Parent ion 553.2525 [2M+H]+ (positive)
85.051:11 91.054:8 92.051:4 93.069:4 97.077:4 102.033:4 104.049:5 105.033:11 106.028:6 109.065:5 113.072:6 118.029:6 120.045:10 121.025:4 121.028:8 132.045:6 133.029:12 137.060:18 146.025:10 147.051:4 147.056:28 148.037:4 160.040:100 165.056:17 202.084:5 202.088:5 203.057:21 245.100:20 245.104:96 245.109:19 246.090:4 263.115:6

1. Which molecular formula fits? C13H16N4O3
2. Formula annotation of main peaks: 245.104 C12H13N4O2+, 203.057 C9H7N4O2+, 137.060 C8H9O2+
3. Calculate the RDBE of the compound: 8
4. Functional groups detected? ester, methoxy, benzene ring
5. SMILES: CCCn1nnnc1COc1cccc(C(=O)OC)c1
6. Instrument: Bruker timsTOF Pro 2
7. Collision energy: 60 eV
8. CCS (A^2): 219.3
